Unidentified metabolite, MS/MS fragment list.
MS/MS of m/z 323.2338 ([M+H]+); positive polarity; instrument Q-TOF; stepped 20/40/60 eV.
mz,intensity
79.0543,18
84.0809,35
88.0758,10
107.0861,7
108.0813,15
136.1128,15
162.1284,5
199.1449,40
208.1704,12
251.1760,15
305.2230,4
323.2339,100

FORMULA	C18H30N2O3
NAME	2-[(1S,2R,4R)-6',6'-dimethylspiro[bicyclo[2.2.1]heptane-2,2'-morpholin]-4'-yl]-1-(morpholin-4-yl)ethan-1-one
SMILES	CC1(C)CN(CC(=O)N2CCOCC2)CC2(CC3CCC2C3)O1
